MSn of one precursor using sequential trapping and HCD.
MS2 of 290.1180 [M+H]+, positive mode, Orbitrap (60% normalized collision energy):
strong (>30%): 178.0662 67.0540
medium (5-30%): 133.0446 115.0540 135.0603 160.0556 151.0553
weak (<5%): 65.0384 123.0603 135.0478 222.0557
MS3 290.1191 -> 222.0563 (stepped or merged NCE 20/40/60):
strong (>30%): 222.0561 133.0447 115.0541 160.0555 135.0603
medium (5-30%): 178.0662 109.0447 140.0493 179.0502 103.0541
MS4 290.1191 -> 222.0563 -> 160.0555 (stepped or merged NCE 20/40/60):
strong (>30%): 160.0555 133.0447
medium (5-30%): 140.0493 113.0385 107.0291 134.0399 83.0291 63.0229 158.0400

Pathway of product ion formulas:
C16H17FNO3+ -(C5H8)-> C11H9FNO3+ -(CH2O3)-> C10H7FN+
Question: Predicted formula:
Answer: C16H16FNO3
Question: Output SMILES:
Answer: O=C(O)c1ccc(F)c2c1CN(C(=O)C1CC=CC1)CC2
